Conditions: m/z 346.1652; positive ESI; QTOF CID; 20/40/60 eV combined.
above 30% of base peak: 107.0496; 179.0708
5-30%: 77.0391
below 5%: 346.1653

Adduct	[M+H]+
Formula	C19H23NO5
Fragments	179.0708 C10H11O3+, 107.0496 C7H7O+, 77.0391 C6H5+
Smiles	CC(Oc1ccc(CN2CCOCC2c2ccc(C)o2)cc1)C(=O)O
